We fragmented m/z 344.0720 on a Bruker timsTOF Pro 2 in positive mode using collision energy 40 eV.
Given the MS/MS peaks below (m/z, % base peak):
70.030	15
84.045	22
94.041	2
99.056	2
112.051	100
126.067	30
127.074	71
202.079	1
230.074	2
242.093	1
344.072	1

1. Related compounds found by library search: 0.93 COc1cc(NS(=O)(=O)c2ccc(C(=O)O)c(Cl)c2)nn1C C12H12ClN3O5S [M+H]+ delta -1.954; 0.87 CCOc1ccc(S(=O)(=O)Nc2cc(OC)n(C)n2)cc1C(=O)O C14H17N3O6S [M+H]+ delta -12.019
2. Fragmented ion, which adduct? [M+H]+
3. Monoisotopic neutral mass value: 343.0638
4. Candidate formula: C13H14FN3O5S
5. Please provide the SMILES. COc1cc(NS(=O)(=O)c2cc(C)cc(C(=O)O)c2F)nn1C
